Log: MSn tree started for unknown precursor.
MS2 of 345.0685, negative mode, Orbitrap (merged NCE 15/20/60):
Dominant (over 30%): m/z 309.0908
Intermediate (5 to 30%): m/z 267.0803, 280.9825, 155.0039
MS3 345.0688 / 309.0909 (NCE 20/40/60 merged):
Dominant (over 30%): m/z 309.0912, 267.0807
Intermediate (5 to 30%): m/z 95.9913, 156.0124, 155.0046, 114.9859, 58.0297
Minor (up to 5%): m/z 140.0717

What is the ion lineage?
C14H18ClN2O4S-, minus ClH gives C14H17N2O4S-
1. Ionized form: [M+Cl]-
2. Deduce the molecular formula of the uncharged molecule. C14H18N2O4S
3. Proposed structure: COC(=O)c1csc(NC(=O)C2(C)CCN(C(C)=O)C2)c1
